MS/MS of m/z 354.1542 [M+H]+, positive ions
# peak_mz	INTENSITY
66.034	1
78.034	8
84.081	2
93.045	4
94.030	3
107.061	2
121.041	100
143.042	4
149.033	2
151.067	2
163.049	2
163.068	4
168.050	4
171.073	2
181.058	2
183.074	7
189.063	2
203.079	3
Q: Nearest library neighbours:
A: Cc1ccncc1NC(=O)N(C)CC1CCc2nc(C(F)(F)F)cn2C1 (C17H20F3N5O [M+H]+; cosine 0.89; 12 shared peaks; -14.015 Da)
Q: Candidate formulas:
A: C16H18F3N5O (+1.6 ppm), C14H23F3N3O2P (-3.0 ppm), C13H22F3N5OS (-7.9 ppm), C15H20FN5O4 (-8.5 ppm); 57 CHNOPSFCl formulas within 10 ppm
Q: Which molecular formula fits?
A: C16H18F3N5O
Q: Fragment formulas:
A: 121.041 C6H5N2O+, 93.045 C5H5N2+, 78.034 C5H4N+
Q: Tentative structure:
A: CN(CC1CCc2nc(C(F)(F)F)cn2C1)C(=O)Nc1cccnc1
Q: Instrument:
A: Bruker timsTOF Pro 2
Q: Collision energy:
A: 60 eV
Q: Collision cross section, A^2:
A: 173.7
